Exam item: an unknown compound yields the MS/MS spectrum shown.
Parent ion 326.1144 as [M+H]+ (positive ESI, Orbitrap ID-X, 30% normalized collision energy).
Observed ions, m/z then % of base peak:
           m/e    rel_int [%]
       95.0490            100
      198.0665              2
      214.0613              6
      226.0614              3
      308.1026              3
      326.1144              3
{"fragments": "226.0614 C12H8N3O2+; 214.0613 C11H8N3O2+; 95.0490 C6H7O+", "formula": "C17H15N3O4", "rdbe": "12", "smiles": "Cc1ccc(CC(=O)Nc2cccc(-n3ccc(C(=O)O)n3)c2)o1"}
